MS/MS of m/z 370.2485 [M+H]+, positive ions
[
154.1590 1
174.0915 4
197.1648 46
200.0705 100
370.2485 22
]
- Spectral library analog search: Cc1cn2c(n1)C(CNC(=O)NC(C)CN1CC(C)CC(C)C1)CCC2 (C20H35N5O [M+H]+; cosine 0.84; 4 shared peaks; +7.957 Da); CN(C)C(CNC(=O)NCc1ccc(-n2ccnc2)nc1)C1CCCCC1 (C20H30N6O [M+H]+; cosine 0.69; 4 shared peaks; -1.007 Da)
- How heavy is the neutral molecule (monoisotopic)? 369.2416
- Candidate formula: C22H31N3O2
- Label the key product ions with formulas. 200.0705 C12H10NO2+; 197.1648 C11H21N2O+; 174.0915 C11H12NO+
- List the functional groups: amide; tertiary amine; benzene ring; indole; piperidine
- Resolved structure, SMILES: CCCCN1CCC(CNC(=O)c2c3n(c4ccccc24)CCCO3)CC1
- State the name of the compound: Piboserod
- Which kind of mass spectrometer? Orbitrap ID-X
- Collision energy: 20% (normalized)
